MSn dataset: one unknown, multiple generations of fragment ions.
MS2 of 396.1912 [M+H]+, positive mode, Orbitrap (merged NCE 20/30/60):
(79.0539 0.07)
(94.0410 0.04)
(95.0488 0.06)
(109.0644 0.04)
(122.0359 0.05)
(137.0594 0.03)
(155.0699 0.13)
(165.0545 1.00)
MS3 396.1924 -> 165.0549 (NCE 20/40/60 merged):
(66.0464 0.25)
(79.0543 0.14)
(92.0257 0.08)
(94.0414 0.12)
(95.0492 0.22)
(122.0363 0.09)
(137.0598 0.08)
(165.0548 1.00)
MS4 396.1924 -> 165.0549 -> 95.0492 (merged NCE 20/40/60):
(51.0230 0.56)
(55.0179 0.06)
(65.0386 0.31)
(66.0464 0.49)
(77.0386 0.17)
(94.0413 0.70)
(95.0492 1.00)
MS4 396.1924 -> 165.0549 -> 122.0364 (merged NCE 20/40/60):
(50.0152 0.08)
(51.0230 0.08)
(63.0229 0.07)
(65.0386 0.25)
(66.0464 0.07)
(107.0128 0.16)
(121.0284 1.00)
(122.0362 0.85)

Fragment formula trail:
C22H26N3O4+ -(C13H17N3O)-> C9H9O3+ -(C3H2O2)-> C6H7O+
C22H26N3O4+ -(C13H17N3O)-> C9H9O3+ -(C2H3O)-> C7H6O2+
formula: C22H25N3O4
smiles: c1cc2c(cc1N1CCN(C(=O)c3ccc(OC)c(OC)c3)CC1)CCC(=O)N2
name: vesnarinone
